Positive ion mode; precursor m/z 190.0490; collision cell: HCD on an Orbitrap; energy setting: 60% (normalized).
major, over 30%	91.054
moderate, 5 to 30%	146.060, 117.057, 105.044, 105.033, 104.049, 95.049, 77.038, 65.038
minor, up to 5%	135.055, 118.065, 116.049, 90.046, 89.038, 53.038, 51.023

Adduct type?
[M+H]+
What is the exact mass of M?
189.0426
Main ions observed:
146.060 C9H8NO+, 117.057 C8H7N+, 77.038 C6H5+
List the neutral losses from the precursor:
CO2 (carbon dioxide) to 146.060
What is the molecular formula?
C10H7NO3
Rings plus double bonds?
8
Groups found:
carboxylic acid; benzene ring
Q: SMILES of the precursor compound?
O=C(O)c1cnc(-c2ccccc2)o1
